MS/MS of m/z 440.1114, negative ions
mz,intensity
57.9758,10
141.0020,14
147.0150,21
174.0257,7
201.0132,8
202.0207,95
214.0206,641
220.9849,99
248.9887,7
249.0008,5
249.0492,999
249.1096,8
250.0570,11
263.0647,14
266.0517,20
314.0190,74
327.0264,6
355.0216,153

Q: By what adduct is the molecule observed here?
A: [M-H]-
Q: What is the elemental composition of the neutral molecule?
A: C22H23N3O3S2
Q: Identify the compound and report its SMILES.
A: O=C(CSc1nc(-c2ccccc2)[nH]c1S(=O)(=O)c1ccccc1)N1CCCCC1
Q: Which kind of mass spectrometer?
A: Orbitrap ID-X
Q: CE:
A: 45% (normalized)
